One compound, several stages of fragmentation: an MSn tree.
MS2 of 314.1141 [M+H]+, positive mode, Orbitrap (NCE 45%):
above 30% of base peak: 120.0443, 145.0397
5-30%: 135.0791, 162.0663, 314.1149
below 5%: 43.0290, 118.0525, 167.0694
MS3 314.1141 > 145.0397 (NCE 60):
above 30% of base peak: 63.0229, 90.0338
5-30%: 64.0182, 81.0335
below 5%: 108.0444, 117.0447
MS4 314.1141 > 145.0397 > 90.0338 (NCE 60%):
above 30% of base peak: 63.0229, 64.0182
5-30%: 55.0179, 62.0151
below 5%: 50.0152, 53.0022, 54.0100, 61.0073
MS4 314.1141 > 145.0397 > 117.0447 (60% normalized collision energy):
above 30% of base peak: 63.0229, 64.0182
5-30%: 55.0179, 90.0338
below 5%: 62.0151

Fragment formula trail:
C16H16N3O4+ -(C8H11NO3)-> C8H5N2O+ -(C2HNO)-> C6H4N+
C16H16N3O4+ -(C8H11NO3)-> C8H5N2O+ -(CO)-> C7H5N2+
{"formula": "C16H15N3O4", "smiles": "NC(N)=Nc1ccc(C(=O)Oc2ccc(CC(=O)O)cc2)cc1"}
